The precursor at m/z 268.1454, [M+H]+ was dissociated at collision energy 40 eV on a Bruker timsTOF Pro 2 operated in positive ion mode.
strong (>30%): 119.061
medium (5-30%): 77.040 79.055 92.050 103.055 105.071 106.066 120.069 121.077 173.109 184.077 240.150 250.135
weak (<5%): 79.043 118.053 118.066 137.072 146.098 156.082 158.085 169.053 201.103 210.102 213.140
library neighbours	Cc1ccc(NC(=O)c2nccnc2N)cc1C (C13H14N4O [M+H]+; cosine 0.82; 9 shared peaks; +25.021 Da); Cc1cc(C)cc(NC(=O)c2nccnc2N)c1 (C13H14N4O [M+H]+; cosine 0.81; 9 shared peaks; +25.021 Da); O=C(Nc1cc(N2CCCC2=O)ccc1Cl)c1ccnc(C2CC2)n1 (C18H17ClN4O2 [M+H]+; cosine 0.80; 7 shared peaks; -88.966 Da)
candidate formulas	C15H22ClNO (-3.3 ppm), C16H17N3O (+3.6 ppm), C10H19F2N3O3 (-5.0 ppm); 12 CHNOPSFCl formulas within 10 ppm
formula	C16H17N3O
precursor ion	C16H18N3O+
diagnostic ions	77.040 = phenyl
smiles	CCc1ccc(NC(=O)c2ccnc(C3CC3)n2)cc1
